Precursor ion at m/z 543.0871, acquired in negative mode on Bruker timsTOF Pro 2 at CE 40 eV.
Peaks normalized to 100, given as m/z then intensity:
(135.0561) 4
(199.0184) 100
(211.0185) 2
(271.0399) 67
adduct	[2M-H]-
neutral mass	272.0467
precursor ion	C20H23N4O10S2-
fragments	199.0184 C7H7N2O3S-
formula	C10H12N2O5S
rdbe	6
groups	carboxylic acid; amide; sulfonamide; benzene ring
smiles	c1cc(C(N)=O)ccc1S(=O)(=O)NCCC(=O)O
